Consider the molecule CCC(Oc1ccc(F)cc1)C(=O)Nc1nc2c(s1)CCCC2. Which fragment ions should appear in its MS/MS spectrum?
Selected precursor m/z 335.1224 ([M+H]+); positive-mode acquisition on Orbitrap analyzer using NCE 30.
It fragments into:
strong (>30%): 181.043 [C8H9N2OS+] 195.095 [C10H15N2S+]
medium (5-30%): 154.056 [C7H10N2S+] 155.064 [C7H11N2S+] 209.075 [C10H13N2OS+] 223.090 [C11H15N2OS+] 224.098 [C11H16N2OS+] 335.124
